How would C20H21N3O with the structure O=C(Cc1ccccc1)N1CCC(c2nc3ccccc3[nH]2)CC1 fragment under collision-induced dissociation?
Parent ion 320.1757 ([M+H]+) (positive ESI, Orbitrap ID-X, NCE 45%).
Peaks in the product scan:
strong (>30%): 91.0538 [C7H7+] 202.1335 [C12H16N3+]
medium (5-30%): 185.1070 [C12H13N2+] 200.1179 [C12H14N3+] 302.1653 [C20H20N3+] 320.1759 [C20H22N3O+]
weak (<5%): 119.0600 [C7H7N2+] 171.0914 [C11H11N2+]
